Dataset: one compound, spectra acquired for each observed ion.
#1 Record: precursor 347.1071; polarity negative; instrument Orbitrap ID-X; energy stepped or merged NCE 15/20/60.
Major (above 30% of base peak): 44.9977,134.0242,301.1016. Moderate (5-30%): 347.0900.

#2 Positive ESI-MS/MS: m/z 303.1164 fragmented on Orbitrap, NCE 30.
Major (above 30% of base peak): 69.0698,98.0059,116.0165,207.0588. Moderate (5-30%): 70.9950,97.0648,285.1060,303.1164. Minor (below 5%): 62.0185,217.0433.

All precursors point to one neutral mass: 302.1089 from 347.1071 as [M+HCOO]-; 302.1091 from 303.1164 as [M+H]+.
Question: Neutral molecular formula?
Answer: C16H18N2O2S
Question: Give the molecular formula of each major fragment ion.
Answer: from the [M+HCOO]- precursor, 301.1016 C16H17N2O2S-, 134.0242 C7H4NO2-
Question: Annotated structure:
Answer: O=C(Nc1cccc(OCc2cscn2)c1)C1CCCC1
